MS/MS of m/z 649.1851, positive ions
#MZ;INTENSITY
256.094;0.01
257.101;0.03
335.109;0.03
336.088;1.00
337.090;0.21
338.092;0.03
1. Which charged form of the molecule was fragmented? [2M+Na]+
2. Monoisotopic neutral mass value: 313.0984
3. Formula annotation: C14H19NO5S
4. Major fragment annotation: 336.088 C14H19NNaO5S+
5. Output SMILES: COC(=O)c1ccc(NC(=O)C(C)(C)S(C)(=O)=O)cc1C
6. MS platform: Bruker timsTOF Pro 2
7. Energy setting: 40 eV
8. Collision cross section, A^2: 206.0
